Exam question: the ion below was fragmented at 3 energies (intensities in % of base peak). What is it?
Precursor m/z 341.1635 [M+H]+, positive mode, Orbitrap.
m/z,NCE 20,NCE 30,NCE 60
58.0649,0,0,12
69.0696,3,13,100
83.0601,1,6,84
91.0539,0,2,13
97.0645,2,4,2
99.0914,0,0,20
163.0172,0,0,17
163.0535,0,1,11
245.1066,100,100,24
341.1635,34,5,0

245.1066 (C9H17N4O2S+) is most intense at low collision energy but is overtaken by 69.0696 (C5H9+) at high collision energy.
Q: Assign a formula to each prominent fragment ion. 245.1066 C9H17N4O2S+; 163.0535 C5H11N2O2S+; 99.0914 C5H11N2+; 83.0601 C4H7N2+; 69.0696 C5H9+; 58.0649 C3H8N+. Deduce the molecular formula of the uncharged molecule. C15H24N4O3S. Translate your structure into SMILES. Cn1cnc(S(=O)(=O)N2CCCN(C(=O)C3CCCC3)CC2)c1.
